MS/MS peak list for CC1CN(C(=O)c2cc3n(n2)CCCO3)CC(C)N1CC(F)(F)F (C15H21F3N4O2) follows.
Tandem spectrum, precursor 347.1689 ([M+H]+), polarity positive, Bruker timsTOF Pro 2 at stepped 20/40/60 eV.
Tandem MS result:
tall (>30%): [347.1690,151.0513]
medium (5-30%): [290.1118,248.1402,208.1087]
short (<5%): [95.0246]
